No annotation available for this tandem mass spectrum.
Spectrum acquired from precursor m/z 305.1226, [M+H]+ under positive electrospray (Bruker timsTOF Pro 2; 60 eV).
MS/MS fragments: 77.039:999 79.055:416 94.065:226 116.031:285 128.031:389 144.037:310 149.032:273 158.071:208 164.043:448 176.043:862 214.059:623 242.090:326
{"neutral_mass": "304.1147", "precursor_ion": "C12H16F3N4O2+", "fragments": "214.059 C9H7F3N3+, 176.043 C6H5F3N3+, 77.039 C6H5+", "formula": "C12H15F3N4O2", "rdbe": "6", "name": "2-{3-hydroxy-1-[6-(trifluoromethyl)pyridazin-3-yl]piperidin-3-yl}acetamide", "smiles": "C(F)(F)(F)c1ccc(N2CCCC(O)(CC(N)=O)C2)nn1"}
